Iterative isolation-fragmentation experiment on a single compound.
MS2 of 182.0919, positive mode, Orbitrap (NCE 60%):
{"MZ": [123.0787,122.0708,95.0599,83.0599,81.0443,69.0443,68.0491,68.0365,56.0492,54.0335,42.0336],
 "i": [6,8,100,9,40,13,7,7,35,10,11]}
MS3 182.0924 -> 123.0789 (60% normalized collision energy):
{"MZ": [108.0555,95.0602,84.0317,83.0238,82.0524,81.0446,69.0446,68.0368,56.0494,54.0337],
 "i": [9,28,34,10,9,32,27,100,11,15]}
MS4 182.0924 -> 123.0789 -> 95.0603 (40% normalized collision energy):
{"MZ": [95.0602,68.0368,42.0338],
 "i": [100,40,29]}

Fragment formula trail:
C8H12N3O2+ -(C2H3O2)-> C6H9N3+ -(CH2N)-> C5H7N2+
Question: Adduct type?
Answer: [M+H]+
Question: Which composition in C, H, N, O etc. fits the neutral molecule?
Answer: C8H11N3O2
Question: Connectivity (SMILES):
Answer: O=C(O)CN1CCn2ccnc2C1
